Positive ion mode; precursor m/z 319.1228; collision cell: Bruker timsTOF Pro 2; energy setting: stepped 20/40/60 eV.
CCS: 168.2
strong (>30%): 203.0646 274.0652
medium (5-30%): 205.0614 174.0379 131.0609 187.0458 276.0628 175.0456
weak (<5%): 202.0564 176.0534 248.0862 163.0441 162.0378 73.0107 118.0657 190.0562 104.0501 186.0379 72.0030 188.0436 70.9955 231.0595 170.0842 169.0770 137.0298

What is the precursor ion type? [M+H]+
Exact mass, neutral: 318.1150
Formulas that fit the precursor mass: C15H18N4O2S (+1.5 ppm), C12H24F2O3S2 (+6.4 ppm), C11H20F2O8 (+9.1 ppm); 60 CHNOPSFCl formulas within 10 ppm
State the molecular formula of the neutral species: C15H18N4O2S
Key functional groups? amide; imide; aniline nitrogen; urea; benzene ring; thiazole
Inferred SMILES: CCNC(=O)NC(=O)CNc1cccc(-c2nc(C)cs2)c1
